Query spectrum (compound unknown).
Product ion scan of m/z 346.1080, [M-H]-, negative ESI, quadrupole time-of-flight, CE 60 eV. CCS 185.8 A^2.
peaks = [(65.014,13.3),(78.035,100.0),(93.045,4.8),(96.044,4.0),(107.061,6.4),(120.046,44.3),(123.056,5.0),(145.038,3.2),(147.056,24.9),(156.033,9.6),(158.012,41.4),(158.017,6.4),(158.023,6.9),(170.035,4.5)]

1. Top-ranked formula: C16H18ClN5O2
2. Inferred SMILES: C(=O)(NC1CCN(c2cnn(C)c(=O)c2Cl)CC1)c1cccnc1
